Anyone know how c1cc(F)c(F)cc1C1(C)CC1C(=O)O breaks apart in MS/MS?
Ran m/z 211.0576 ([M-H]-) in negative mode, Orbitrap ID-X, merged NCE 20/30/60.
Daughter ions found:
strong [over 30%]: [165.052 [C10H7F2-],167.067 [C10H9F2-],211.057 [C11H9F2O2-]]
medium [5 to 30%]: [99.024 [C8H3-],113.021 [C6H3F2-],119.030 [C8H4F-],139.036 [C8H5F2-]]
weak [up to 5%]: [93.015 [C6H2F-],147.061 [C10H8F-]]
